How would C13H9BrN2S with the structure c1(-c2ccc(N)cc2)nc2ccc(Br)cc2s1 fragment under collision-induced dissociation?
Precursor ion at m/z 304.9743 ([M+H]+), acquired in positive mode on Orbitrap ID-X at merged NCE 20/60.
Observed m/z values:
# high [over 30%]
226.056 [C13H10N2S+],304.974 [C13H10BrN2S+]
# mid [5 to 30%]
225.049 [C13H9N2S+],199.045,108.003,209.030 [C13H7NS+],105.045
